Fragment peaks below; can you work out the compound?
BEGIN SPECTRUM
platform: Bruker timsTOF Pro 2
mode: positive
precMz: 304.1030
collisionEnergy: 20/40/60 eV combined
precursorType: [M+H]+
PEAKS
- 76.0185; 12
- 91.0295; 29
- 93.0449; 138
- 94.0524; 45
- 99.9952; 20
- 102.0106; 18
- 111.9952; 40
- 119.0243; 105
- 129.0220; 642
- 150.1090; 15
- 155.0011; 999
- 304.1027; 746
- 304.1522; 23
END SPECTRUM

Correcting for [M+H]+, the parent compound comes out at 304.1030 - 1.0073 = 303.0957 Da.
Of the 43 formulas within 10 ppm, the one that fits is C13H16ClF2N3O (+2.4 ppm, RDBE 6).
Subformula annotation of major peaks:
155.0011 C6H4ClN2O+, loss of C7H13F2N
129.0220 C5H6ClN2+, loss of C8H11F2NO
119.0243 C6H3N2O+, loss of C7H14ClF2N
111.9952 C5H3ClN+, loss of C8H14F2N2O
94.0524 C5H6N2+, loss of C8H11ClF2NO
93.0449 C5H5N2+, loss of C8H12ClF2NO
For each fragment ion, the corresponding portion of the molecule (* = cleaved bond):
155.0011 *C(=O)Nc1cncc(Cl)c1
129.0220 *Nc1cncc(Cl)c1
119.0243 *C(=O)Nc1cncc(*)c1
111.9952 *c1cncc(Cl)c1
The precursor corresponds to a C13H16ClF2N3O species with structure CC1(NC(=O)Nc2cncc(Cl)c2)CCC(F)(F)CC1.
Isomers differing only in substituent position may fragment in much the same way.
